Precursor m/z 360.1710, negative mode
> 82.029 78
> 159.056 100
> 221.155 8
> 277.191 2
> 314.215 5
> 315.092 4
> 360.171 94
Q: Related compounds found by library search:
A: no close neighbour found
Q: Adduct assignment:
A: [M-H]-
Q: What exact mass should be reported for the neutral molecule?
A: 361.1790
Q: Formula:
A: C22H23N3O2
Q: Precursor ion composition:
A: C22H22N3O2-
Q: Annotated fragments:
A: 159.056 C9H7N2O-, 82.029 C4H4NO-
Q: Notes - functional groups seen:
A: amide, benzene ring, pyridine
Q: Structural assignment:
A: Cc1onc(-c2cccnc2)c1C(=O)NCC1(Cc2ccccc2)CCC1
Q: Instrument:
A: Bruker timsTOF Pro 2
Q: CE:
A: stepped 20/40/60 eV
Q: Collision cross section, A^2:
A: 209.4
